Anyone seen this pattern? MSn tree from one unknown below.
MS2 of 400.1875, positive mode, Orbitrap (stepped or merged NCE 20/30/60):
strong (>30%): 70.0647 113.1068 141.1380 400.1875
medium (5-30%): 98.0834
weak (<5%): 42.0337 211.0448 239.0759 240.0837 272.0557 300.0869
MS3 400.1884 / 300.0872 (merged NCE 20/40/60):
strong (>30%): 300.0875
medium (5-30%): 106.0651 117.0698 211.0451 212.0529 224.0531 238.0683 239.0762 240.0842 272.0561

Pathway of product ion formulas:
C22H30N3S2+, minus C5H12N2 gives C17H18NS2+
State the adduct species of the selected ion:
[M+H]+
Formula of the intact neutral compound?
C22H29N3S2
Assigned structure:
CCSc1ccc2c(c1)N(CCCN1CCN(C)CC1)c1ccccc1S2
What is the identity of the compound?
thiethylperazine
